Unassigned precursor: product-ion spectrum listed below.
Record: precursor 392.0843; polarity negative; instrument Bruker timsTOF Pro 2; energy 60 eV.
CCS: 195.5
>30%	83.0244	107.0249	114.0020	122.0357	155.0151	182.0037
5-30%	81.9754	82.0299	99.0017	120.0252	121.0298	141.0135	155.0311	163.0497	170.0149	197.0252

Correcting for [M-H]-, the parent compound comes out at 392.0843 + 1.0073 = 393.0916 Da.
168 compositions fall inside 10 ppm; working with C18H20ClN3O3S (+0.5 ppm; RDBE 10).
Subformula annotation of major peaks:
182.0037 C6H4N3O2S-, loss of C12H15ClO
141.0135 C5H5N2OS-, loss of C13H14ClNO2
121.0298 C7H5O2-, loss of C11H14ClN3OS
114.0020 C4H4NOS-, loss of C14H15ClN2O2
81.9754 C3NS-, loss of C15H19ClN2O3
The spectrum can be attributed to N-{[4-(3-chlorophenyl)oxan-4-yl]methyl}-2-acetamido-1,3-thiazole-4-carboxamide, C18H20ClN3O3S, CC(=O)Nc1nc(C(=O)NCC2(c3cccc(Cl)c3)CCOCC2)cs1.
